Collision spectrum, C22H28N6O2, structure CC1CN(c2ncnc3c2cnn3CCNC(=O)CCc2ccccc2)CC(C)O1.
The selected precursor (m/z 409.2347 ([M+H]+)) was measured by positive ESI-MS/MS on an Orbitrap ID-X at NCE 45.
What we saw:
[[105.0698, 6](C8H9+) [176.0929, 43](C8H10N5+) [176.1076, 15](C11H14NO+) [216.1245, 3](C11H14N5+) [234.1349, 100](C11H16N5O+) [260.1506, 23](C13H18N5O+) [277.1772, 30](C13H21N6O+)]
